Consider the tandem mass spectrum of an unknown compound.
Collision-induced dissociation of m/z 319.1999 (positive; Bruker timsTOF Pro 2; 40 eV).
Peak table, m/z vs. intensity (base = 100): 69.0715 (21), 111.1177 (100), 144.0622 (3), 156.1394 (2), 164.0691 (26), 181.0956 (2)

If [M+H]+ is correct, the neutral compound is 319.1999 - 1.0073 = 318.1926 Da.
Taking C16H25F3N2O from the 17 candidates at 10 ppm (+2.3 ppm error, RDBE 4).
Diagnostic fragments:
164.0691 C7H9F3N+, loss of C9H17NO
111.1177 C8H15+, loss of C8H11F3N2O
69.0715 C5H9+, loss of C11H17F3N2O
Bond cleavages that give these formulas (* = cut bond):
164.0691 *CC12CNCC1(C(F)(F)F)C2
111.1177 *C(C)(C)C1CCCC1
69.0715 *C1CCCC1
Output: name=rac-2-cyclopentyl-2-methyl-N-{[(1R,5S)-5-(trifluoromethyl)-3-azabicyclo[3.1.0]hexan-1-yl]methyl}propanamide; formula=C16H25F3N2O; smiles=C12(C(F)(F)F)CNCC1(CNC(=O)C(C)(C)C1CCCC1)C2
